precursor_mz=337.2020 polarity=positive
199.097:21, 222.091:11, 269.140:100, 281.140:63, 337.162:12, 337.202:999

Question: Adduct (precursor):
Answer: [M+H]+
Question: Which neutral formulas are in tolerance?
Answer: C16H29FO6 (-0.3 ppm), C10H22F2N10O (+0.3 ppm), C20H32S2 (+0.5 ppm), C20H24N4O (-0.9 ppm); 13 CHNOPSFCl formulas within 5 ppm
Question: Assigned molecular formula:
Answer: C20H24N4O
Question: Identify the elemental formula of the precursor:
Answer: C20H25N4O+
Question: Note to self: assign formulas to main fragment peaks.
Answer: 281.140 C16H17N4O+; 269.140 C15H17N4O+
Question: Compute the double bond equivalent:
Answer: 11
Question: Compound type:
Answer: Aminoquinolines and derivatives
Question: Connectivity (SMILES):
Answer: CCCc1nc(-c2cc3ccc(C)cc3nc2NC2CCCC2)no1
Question: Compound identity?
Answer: N-cyclopentyl-7-methyl-3-(5-propyl-1,2,4-oxadiazol-3-yl)quinolin-2-amine
Question: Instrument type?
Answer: Orbitrap ID-X
Question: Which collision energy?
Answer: NCE 20%
